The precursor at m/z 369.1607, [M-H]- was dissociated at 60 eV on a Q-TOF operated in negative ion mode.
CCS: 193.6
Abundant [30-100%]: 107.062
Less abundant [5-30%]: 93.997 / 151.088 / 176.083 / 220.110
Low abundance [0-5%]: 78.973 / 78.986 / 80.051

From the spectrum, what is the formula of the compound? C16H26N4O4S. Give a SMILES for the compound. O=S(C)(=O)N1CCN(C(=O)c2n[nH]c3c2CC(C)OC3C)C(C)(C)C1.
